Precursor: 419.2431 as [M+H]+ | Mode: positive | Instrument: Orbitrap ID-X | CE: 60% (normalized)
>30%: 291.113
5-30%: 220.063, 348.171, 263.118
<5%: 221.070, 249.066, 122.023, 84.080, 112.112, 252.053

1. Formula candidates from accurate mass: C15H36F2N6OS2 (-0.4 ppm), C22H34ClF3N2 (-1.0 ppm), C25H38OS2 (-1.4 ppm), C25H30N4O2 (-2.5 ppm), C13H27F5N10 (+4.3 ppm); 44 CHNOPSFCl formulas within 5 ppm
2. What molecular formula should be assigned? C25H30N4O2
3. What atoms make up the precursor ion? C25H31N4O2+
4. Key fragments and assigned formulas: 348.171 C21H22N3O2+, 291.113 C18H15N2O2+, 220.063 C14H8N2O+
5. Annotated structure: O=c1c(-c2ccc(C(=O)NCCCN3CCCC3)cc2)nc2ccccc2n1CCC
6. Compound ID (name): 4-(3-OXO-4-PROPYL-3,4-DIHYDROQUINOXALIN-2-YL)-N-[3-(PYRROLIDIN-1-YL)PROPYL]BENZAMIDE
